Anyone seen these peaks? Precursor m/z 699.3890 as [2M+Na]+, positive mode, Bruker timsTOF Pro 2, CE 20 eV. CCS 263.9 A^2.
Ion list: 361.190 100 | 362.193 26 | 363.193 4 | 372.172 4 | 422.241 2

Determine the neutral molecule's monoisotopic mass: 338.1994. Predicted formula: C21H26N2O2. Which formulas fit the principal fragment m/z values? 361.190 C21H26N2NaO2+.
